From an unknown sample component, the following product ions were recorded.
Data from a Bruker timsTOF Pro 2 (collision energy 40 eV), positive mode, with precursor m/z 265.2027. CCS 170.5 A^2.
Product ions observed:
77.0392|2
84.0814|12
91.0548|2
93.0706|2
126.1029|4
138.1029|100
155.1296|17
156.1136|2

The [M+H]+ assignment implies a neutral mass of 265.2027 - 1.0073 = 264.1954 Da.
For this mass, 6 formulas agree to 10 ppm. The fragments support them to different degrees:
C14H24N4O +1.6 ppm, 100%
C11H25FN4O2 -2.8 ppm, 11%
C12H29N2O2P -4.7 ppm, 96%
C7H21FN10 +7.4 ppm, 25%
Taking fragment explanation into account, C14H24N4O ranks highest (+1.6 ppm; RDBE 5).
Major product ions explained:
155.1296 C7H15N4+, loss of C7H10O
138.1029 C7H12N3+, loss of C7H13NO
126.1029 C6H12N3+, loss of C8H13NO
84.0814 C5H10N+, loss of C9H15N3O
Substructure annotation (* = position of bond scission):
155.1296 *NCc1n[nH]c(C(C)(C)C)n1
138.1029 *Cc1n[nH]c(C(C)(C)C)n1
126.1029 *c1n[nH]c(C(C)(C)C)n1
Structure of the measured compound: N-[(5-tert-butyl-1H-1,2,4-triazol-3-yl)methyl]-3-cyclobutylpropanamide, C14H24N4O, CC(C)(C)c1nc(CNC(=O)CCC2CCC2)n[nH]1.
